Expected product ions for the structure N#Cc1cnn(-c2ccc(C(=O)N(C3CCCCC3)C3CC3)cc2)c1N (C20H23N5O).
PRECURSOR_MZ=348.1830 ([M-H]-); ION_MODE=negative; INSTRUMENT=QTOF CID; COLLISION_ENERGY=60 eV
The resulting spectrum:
abundant: 90.009 [C4N3-] 182.059. less abundant: 116.038. low abundance: 172.052 181.051 [C10H5N4-].
CCS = 193.9
